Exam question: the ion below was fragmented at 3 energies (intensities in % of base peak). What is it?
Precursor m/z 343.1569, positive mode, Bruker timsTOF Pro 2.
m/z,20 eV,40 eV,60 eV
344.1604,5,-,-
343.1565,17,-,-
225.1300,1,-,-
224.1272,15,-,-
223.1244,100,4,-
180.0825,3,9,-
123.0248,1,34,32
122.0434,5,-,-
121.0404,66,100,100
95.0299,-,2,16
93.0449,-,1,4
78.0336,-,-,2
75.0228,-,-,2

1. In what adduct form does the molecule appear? [M+H]+
2. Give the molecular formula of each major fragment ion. 223.1244 C12H16FN2O+, 123.0248 C7H4FO+, 95.0299 C6H4F+
3. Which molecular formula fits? C18H19FN4O2
4. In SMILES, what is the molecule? O=C(Nc1ccncc1)N1CCCN(C(=O)c2ccc(F)cc2)CC1
